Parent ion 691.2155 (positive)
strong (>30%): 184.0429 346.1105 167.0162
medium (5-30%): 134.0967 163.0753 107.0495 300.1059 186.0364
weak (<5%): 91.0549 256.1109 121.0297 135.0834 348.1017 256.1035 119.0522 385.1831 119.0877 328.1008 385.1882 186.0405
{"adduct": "[2M+H]+", "formula": "C18H19NO4S", "fragments": "346.1105 C18H20NO4S+; 300.1059 C17H18NO2S+; 184.0429 C8H10NO2S+; 167.0162 C8H7O2S+; 163.0753 C10H11O2+; 134.0967 C9H12N+; 107.0495 C7H7O+; 91.0549 C7H7+", "smiles": "CCC(NC(=O)c1ccc(S(C)=O)cc1)(C(=O)O)c1ccccc1", "name": "2-[(4-methanesulfinylphenyl)formamido]-2-phenylbutanoic acid", "instrument": "Bruker timsTOF Pro 2", "collision_energy": "20/40/60 eV combined", "ccs": "256.3"}
